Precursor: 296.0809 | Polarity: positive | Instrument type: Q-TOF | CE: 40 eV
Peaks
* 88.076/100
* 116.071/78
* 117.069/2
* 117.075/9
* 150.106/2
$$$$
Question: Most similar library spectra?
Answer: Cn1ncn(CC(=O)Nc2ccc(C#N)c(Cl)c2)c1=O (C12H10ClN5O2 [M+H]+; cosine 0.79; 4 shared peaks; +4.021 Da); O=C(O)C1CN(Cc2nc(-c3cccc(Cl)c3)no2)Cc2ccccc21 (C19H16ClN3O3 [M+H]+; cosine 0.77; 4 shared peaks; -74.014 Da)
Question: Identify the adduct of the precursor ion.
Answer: [M+H]+
Question: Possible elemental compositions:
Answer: C11H10F5N3O (-2.6 ppm), C13H14ClN3O3 (+4.3 ppm), C12H14N3O4P (+4.8 ppm), C10H18ClN3O3S (-7.2 ppm); 44 CHNOPSFCl formulas within 10 ppm
Question: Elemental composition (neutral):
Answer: C13H14ClN3O3
Question: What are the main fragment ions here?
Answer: 116.071 C5H10NO2+; 88.076 C4H10NO+
Question: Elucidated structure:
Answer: CC(C(=O)O)N(C)Cc1nc(-c2cccc(Cl)c2)no1
